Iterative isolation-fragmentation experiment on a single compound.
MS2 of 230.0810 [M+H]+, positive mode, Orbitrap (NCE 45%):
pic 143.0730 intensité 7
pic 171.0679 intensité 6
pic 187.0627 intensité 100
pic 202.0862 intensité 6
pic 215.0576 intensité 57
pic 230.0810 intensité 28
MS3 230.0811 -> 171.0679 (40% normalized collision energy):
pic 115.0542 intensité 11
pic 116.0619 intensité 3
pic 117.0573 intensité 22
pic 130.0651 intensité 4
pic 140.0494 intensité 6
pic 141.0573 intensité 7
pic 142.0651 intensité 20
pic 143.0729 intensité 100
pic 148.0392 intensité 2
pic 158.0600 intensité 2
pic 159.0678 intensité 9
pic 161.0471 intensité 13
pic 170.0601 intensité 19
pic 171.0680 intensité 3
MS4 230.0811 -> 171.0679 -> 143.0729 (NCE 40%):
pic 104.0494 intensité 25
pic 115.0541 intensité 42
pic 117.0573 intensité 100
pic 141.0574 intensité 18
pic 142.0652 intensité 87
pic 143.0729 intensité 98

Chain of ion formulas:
C13H12NO3+ -(C2H3O2)-> C11H9NO+ -(CO)-> C10H9N+
Chemical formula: C13H11NO3. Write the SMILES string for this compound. COc1ccc(-c2cncc(C(=O)O)c2)cc1.
